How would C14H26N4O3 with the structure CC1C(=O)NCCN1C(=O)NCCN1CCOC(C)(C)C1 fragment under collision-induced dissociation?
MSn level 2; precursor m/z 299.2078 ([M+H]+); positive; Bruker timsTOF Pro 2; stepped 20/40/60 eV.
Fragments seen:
Short (below 5%)	70.066 140.085
Medium (5-30%)	87.056 113.072 141.067 156.114
Tall (above 30% of base peak)	184.109 185.126 299.208
